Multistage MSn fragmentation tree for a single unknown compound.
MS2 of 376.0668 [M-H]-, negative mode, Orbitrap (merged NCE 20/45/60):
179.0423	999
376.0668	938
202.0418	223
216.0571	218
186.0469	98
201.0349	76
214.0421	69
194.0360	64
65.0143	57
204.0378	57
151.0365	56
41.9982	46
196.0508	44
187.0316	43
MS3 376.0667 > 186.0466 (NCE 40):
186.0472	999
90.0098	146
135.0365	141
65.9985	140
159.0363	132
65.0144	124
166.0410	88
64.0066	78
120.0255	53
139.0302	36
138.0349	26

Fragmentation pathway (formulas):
C18H13ClF2N3O2- -(C8H8ClFO2)-> C10H5FN3-
Which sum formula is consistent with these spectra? C18H14ClF2N3O2. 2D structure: O=C(NCC(O)c1cccc(Cl)c1)c1cn[nH]c1-c1c(F)cccc1F.
